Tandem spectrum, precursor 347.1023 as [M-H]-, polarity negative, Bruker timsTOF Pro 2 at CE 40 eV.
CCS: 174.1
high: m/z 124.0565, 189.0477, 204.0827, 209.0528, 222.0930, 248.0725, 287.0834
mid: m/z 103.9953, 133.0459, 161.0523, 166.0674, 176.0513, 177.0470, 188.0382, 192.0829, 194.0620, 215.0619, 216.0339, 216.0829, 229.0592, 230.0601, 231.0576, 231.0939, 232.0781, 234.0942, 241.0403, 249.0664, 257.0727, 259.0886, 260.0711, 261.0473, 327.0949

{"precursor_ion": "C15H15F4N2O3-", "formula": "C15H16F4N2O3", "rdbe": "7", "smiles": "Cc1c(F)cc(C(=O)NCC(F)(F)F)cc1NC(=O)C1CCCO1"}
